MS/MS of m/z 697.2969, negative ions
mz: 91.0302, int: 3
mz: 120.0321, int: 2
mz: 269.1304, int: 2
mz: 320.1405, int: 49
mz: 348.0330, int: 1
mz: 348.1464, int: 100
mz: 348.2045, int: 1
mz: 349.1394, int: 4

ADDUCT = [2M-H]-
FORMULA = C19H19N5O2
SMILES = O=C(c1ccc2[nH]nnc2n1)N1CC(c2ccccc2)C2COCCC21
INSTRUMENT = Bruker timsTOF Pro 2
COLLISION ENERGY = 60 eV
CCS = 251.6
